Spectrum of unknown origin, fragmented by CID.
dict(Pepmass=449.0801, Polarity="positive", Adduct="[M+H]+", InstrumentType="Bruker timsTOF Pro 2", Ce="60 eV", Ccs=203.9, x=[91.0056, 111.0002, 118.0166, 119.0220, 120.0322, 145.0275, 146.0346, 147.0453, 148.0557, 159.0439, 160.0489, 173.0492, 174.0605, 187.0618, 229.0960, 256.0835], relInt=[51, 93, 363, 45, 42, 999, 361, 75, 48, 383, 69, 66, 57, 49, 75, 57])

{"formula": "C18H17ClN6O4S", "smiles": "NC(=O)c1cnn2c(C(=O)N3CCN(S(=O)(=O)c4ccccc4Cl)CC3)ccnc12"}
